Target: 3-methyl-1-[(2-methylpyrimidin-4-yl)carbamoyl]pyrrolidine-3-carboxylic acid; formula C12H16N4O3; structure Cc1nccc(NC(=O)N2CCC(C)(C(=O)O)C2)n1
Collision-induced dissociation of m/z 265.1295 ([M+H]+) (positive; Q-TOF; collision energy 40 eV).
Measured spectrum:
Product m/z | height | Annotation
67.0548 | 22 | C5H7+
82.0657 | 40 | C5H8N+
84.0811 | 390 | C5H10N+
85.0652 | 26 | C5H9O+
93.0451 | 26 | C5H5N2+
95.0242 | 46 | C4H3N2O+
110.0706 | 258 | C5H8N3+
112.0761 | 41 | C6H10NO+
128.0709 | 83 | C6H10NO2+
136.0508 | 1000 | C6H6N3O+
